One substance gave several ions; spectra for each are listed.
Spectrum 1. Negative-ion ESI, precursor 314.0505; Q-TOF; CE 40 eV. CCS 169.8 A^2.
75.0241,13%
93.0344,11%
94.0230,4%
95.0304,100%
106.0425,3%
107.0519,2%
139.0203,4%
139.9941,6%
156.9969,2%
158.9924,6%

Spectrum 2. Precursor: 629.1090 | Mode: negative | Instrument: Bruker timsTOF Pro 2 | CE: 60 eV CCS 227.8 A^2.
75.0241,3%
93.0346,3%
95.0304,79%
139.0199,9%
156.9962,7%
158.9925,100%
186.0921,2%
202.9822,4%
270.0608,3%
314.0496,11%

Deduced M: 315.0578 from 314.0505 as [M-H]-; 315.0581 from 629.1090 as [2M-H]-.
formula: C13H14FNO5S
fragments: from the [M-H]- precursor, 158.9924 C6H4FO2S-; 139.9941 C6H4O2S-; 95.0304 C6H4F-; 93.0344 C6H5O-; 75.0241 C6H3-
smiles: O=C(O)c1ccc(S(=O)(=O)N2CC(O)(C3CC3)C2)c(F)c1
